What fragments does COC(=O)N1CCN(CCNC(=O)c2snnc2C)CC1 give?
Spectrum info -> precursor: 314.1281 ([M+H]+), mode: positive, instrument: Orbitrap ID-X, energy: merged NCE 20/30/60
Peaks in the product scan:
major: 142.032	171.113 [C8H15N2O2+] | moderate: 70.995	98.060 [C5H8NO+]	98.990	114.037	144.048	286.123
